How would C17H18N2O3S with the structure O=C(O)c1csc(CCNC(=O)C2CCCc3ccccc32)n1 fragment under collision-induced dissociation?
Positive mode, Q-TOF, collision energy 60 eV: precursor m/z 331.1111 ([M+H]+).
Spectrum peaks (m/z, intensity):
add_peak(131.086, 1000) = C10H11+
add_peak(91.055, 850) = C7H7+
add_peak(138.001, 498) = C6H4NOS+
add_peak(126.001, 218) = C5H4NOS+
add_peak(116.063, 202) = C9H8+
add_peak(129.071, 176) = C10H9+
add_peak(110.007, 134) = C5H4NS+
add_peak(115.055, 75) = C9H7+
Ion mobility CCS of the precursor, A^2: 178.2
